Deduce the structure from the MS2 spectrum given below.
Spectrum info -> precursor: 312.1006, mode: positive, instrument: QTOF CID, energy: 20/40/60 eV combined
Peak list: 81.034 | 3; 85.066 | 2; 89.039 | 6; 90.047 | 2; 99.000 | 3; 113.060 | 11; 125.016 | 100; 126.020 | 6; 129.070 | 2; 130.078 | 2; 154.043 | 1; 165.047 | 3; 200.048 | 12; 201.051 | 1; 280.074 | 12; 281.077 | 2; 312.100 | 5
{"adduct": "[M+H]+", "neutral_mass": "311.0924", "diagnostic_ions": "125.016 = chlorobenzyl", "formula": "C15H18ClNO4", "rdbe": "7", "smiles": "COC1CC(C(=O)N(CC(=O)O)Cc2ccc(Cl)cc2)C1"}
